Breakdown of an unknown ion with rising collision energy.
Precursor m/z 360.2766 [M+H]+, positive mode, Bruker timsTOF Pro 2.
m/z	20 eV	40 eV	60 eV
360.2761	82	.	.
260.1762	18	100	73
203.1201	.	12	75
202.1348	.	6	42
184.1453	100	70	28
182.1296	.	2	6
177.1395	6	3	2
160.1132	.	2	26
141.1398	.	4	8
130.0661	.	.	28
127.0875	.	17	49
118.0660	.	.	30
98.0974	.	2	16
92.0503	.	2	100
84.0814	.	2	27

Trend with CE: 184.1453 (C9H18N3O+) dominant early, 92.0503 (C6H6N+) dominant late.
Q: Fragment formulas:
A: 260.1762 C15H22N3O+, 203.1201 C12H15N2O+, 202.1348 C12H16N3+, 184.1453 C9H18N3O+, 160.1132 C11H14N+, 130.0661 C9H8N+, 127.0875 C6H11N2O+, 118.0660 C8H8N+
Q: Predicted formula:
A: C20H33N5O
Q: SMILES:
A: CC(CN1CCN(C)CC1)NC(=O)N1CCC(Cc2cccnc2)CC1
